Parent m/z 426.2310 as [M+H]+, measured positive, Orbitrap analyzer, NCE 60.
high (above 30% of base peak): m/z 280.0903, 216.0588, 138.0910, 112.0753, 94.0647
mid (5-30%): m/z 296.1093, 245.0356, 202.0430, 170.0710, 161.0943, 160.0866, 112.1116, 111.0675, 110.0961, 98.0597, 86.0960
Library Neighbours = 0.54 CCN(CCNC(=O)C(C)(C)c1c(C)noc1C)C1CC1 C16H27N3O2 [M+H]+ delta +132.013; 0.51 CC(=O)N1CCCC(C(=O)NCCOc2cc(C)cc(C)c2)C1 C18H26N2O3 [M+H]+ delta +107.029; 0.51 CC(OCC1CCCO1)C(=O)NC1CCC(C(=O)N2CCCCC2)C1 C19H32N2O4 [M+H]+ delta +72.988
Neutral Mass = 425.2249
Formula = C23H31N5OS
Fragments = 280.0903 C16H14N3S+; 216.0588 C11H10N3S+; 160.0866 C9H10N3+; 138.0910 C8H12NO+; 112.1116 C7H14N+; 112.0753 C6H10NO+; 94.0647 C6H8N+; 86.0960 C5H12N+
Name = 1-[3-(PHENYLSULFANYL)PYRAZIN-2-YL]-N-[2-(PIPERIDIN-1-YL)ETHYL]PIPERIDINE-4-CARBOXAMIDE
Smiles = O=C(NCCN1CCCCC1)C1CCN(c2nccnc2Sc2ccccc2)CC1
